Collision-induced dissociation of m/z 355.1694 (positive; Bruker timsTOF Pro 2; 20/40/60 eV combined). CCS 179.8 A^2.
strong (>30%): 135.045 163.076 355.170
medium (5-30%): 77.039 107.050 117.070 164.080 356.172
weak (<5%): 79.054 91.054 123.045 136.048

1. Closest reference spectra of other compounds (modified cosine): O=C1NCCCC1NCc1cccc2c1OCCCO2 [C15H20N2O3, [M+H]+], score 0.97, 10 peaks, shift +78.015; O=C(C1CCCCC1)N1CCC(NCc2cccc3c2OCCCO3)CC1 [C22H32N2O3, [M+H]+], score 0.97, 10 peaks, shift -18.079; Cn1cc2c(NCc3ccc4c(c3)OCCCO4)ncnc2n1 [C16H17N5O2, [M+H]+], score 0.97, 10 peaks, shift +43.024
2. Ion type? [M+H]+
3. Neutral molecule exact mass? 354.1613
4. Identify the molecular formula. C17H26N2O4S
5. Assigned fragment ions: 163.076 C10H11O2+, 135.045 C8H7O2+, 77.039 C6H5+
6. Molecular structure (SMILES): N(C1CCCCC1NCc1cccc2c1OCCCO2)S(C)(=O)=O
